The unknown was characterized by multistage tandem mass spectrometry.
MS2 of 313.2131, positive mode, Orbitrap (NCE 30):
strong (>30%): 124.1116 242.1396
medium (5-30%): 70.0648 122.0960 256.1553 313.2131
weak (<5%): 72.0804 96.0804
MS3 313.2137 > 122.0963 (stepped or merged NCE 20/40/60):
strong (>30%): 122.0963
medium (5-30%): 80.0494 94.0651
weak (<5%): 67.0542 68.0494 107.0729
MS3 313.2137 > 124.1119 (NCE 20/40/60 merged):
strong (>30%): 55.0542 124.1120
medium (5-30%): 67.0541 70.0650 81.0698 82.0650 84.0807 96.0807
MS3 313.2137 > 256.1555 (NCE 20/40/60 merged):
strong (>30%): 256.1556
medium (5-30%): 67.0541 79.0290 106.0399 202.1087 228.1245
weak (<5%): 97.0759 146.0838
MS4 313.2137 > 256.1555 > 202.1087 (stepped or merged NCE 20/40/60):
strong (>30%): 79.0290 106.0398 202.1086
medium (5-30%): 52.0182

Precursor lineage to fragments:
C17H25N6+ -(C9H13N5)-> C8H12N+
C17H25N6+ -(C9H11N5)-> C8H14N+
C17H25N6+ -(C3H7N)-> C14H18N5+ -(C4H6)-> C10H12N5+
By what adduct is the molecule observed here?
[M+H]+
Formula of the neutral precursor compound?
C17H24N6
Tentative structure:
n1(-c2ccc(NC3CCN(C4CC4)CC3)nn2)nc(C)cc1C
